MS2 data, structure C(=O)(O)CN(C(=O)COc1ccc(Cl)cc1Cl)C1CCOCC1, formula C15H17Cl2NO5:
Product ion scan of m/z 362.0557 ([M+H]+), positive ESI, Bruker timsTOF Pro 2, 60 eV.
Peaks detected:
# > 30 %
174.9723 [C7H5Cl2O+]; 146.9773 [C6H5Cl2+]; 144.9615 [C6H3Cl2+]; 111.0003 [C6H4Cl+]
# 5–30 %
108.9849 [C6H2Cl+]; 75.0236 [C6H3+]
# ≤ 5 %
141.0101 [C7H6ClO+]; 139.0067; 128.0714 [C6H10NO2+]; 126.9962 [C6H4ClO+]; 85.0648 [C5H9O+]; 77.0392 [C6H5+]
